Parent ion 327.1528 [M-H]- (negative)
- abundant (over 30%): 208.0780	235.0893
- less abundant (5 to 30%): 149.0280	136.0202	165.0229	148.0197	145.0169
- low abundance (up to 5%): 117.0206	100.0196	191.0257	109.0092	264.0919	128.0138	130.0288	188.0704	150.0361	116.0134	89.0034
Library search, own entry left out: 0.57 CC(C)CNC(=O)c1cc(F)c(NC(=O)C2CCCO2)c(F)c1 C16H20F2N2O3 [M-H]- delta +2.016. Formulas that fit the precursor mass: C16H22F2N2O3 (+0.7 ppm), C10H24N4O8 (+2.0 ppm), C11H25FN4O4S (+6.2 ppm), C13H26F2N2O3S (-9.6 ppm); 42 CHNOPSFCl formulas within 10 ppm. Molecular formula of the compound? C16H22F2N2O3. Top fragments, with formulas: 235.0893 C12H12FN2O2-, 208.0780 C11H11FNO2-, 165.0229 C8H4FNO2-, 149.0280 C8H4FNO-, 136.0202 C7H3FNO-. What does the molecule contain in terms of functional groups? amide, benzene ring, aryl fluoride. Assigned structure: CC(C)CNC(=O)c1cc(F)c(NC(=O)COC(C)C)c(F)c1. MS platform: Bruker timsTOF Pro 2. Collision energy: 40 eV. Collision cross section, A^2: 187.5.
